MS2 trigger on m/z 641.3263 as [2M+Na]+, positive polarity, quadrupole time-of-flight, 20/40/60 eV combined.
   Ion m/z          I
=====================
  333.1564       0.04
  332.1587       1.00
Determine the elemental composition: C15H23N3O4. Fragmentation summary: 332.1587 C15H23N3NaO4+.
